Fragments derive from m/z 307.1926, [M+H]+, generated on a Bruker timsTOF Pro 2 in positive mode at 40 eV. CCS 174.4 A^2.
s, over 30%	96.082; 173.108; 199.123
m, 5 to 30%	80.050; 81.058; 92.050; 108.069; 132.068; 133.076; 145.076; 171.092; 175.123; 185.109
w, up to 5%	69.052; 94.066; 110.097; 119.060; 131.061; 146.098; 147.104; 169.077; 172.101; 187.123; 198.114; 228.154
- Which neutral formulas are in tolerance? C19H22N4 (+2.9 ppm), C18H27ClN2 (-3.1 ppm), C14H28FN2O2P (-6.3 ppm), C15H28ClFN2O (-6.8 ppm); 16 CHNOPSFCl formulas within 10 ppm
- What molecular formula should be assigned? C19H22N4
- Substance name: 2-({1-[(pyridin-4-yl)methyl]piperidin-4-yl}methyl)-1H-1,3-benzodiazole
- Elucidated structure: c1ccc2[nH]c(CC3CCN(Cc4ccncc4)CC3)nc2c1
